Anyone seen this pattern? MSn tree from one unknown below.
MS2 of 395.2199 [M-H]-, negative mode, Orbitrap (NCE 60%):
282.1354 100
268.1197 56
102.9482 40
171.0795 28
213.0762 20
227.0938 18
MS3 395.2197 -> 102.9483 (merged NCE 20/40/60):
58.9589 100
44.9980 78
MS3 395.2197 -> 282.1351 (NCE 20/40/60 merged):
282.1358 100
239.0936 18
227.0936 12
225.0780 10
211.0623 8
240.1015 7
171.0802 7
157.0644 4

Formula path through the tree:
C21H27N6O2- -(C6H11NO)-> C15H16N5O-
Formula	C21H28N6O2
Smiles	CNc1ncnc2cc(C(=O)N3CCN(CC(=O)N4CCCCC4)CC3)ccc12
